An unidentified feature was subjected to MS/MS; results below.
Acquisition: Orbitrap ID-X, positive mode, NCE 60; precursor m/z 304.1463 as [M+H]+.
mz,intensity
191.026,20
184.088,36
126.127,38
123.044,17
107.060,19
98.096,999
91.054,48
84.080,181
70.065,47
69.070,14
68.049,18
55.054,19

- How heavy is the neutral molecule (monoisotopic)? 303.1390
- What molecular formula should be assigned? C18H22ClNO
- How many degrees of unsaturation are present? 8
- Which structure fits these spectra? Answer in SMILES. Clc1ccc(OCCCN2CCCCC2)c2ccccc12
